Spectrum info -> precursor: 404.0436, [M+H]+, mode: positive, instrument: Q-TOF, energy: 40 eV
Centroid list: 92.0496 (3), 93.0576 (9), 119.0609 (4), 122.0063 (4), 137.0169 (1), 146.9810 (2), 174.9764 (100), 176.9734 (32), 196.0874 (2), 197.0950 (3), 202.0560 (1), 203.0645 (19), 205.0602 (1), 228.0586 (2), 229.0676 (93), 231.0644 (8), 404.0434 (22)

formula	C19H12ClF2N3OS
smiles	c1c(F)c(F)cc(Cl)c1C(=O)Nc1c(-c2cccs2)nc2cc(C)ccn12
